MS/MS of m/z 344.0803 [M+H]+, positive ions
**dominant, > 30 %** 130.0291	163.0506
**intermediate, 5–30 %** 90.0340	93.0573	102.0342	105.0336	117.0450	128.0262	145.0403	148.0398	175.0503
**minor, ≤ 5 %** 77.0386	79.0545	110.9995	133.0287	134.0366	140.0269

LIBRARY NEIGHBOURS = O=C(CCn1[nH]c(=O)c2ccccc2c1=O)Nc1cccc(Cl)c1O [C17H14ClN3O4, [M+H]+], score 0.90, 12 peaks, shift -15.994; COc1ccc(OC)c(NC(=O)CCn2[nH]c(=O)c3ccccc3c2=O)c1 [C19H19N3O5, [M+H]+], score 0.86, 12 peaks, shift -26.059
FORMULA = C17H14ClN3O3
SMILES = O=C(CCn1[nH]c(=O)c2ccccc2c1=O)Nc1cccc(Cl)c1
INSTRUMENT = Bruker timsTOF Pro 2
COLLISION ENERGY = 60 eV
CCS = 180.7
